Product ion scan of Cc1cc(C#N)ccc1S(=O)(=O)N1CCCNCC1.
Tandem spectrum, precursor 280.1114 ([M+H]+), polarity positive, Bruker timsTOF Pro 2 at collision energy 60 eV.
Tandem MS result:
68.0497:18 70.0652:17 71.0605:5 85.0763:10 89.0388:19 99.0920:100 116.0500:17
CCS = 166.4
